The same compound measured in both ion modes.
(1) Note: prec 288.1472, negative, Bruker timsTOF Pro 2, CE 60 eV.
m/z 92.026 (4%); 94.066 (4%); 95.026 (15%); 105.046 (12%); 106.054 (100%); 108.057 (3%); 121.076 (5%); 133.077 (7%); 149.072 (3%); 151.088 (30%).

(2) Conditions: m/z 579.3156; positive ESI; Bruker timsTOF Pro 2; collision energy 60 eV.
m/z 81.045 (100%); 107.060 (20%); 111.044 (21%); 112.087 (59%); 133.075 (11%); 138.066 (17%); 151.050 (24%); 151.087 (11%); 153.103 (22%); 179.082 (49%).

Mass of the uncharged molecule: 289.1545 from 288.1472 as [M-H]-, 289.1542 from 579.3156 as [2M+H]+.
1. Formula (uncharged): C14H19N5O2
2. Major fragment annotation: from the [2M+H]+ precursor, 179.082 C9H11N2O2+; 153.103 C8H13N2O+; 151.050 C7H7N2O2+; 112.087 C5H10N3+; 81.045 C4H5N2+
3. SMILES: CN(Cc1cc[nH]n1)C(=O)C1CCCOC1c1cn[nH]c1
